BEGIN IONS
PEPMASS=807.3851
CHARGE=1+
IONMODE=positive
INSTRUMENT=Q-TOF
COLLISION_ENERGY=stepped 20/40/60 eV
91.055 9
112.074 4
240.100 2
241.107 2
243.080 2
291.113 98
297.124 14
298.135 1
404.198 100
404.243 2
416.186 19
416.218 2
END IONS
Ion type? [2M+H]+. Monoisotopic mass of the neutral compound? 403.1896. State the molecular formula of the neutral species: C24H25N3O3. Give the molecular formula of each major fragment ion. 404.198 C24H26N3O3+; 297.124 C17H17N2O3+; 291.113 C18H15N2O2+; 112.074 C6H10NO+; 91.055 C7H7+. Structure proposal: CN(CC1CC1)C(=O)C12CCC(=O)N1c1ccccc1C(=O)N2Cc1ccccc1. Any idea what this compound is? 4-benzyl-N-(cyclopropylmethyl)-N-methyl-1,5-dioxo-1H,2H,3H,3aH,4H,5H-pyrrolo[1,2-a]quinazoline-3a-carboxamide.
